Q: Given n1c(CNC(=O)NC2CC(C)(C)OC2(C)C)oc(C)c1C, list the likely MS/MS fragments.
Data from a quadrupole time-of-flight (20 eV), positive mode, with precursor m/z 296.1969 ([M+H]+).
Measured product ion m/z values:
{86.096, 5} <C5H12N+> / {88.076, 6} <C4H10NO+> / {109.102, 19} <C8H13+> / {110.060, 69} <C6H8NO+> / {126.128, 11} <C8H16N+> /
{127.087, 100} <C6H11N2O+> / {144.139, 4} <C8H18NO+> / {153.066, 40} <C7H9N2O2+> / {170.093, 25} <C7H12N3O2+> / {222.124, 8} <C11H16N3O2+> /
{278.186, 13} <C15H24N3O2+> / {296.197, 56} <C15H26N3O3+>
